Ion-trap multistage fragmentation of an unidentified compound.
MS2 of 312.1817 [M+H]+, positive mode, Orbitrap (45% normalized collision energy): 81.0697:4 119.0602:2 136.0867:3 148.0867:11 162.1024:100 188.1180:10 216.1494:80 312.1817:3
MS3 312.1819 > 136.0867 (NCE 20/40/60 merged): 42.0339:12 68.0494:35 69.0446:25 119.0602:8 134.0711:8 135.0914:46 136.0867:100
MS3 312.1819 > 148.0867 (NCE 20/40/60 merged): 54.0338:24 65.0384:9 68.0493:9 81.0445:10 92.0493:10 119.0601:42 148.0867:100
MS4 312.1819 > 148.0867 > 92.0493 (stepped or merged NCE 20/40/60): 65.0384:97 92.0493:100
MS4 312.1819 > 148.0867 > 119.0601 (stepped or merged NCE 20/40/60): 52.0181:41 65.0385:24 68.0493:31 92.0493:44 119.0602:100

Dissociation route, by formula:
C17H22N5O+ -(C10H12N2O)-> C7H10N3+
C17H22N5O+ -(C9H12N2O)-> C8H10N3+ -(C2H4N2)-> C6H6N+
C17H22N5O+ -(C9H12N2O)-> C8H10N3+ -(CH3N)-> C7H7N2+
Formula	C17H21N5O
Smiles	c1cnc(OCC2CCCN(c3ccnc(C4CC4)n3)C2)nc1
